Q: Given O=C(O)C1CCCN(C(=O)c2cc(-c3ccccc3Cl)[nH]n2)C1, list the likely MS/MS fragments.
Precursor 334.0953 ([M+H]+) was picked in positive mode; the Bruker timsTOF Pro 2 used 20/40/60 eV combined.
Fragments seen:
Major [above 30% of base peak]: [205.0172]
Moderate [5-30%]: [334.0962 / 150.0115 / 316.0854 / 149.0159]
Minor [below 5%]: [123.0002 / 84.0818 / 288.0909 / 114.0472]
CCS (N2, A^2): 176.5
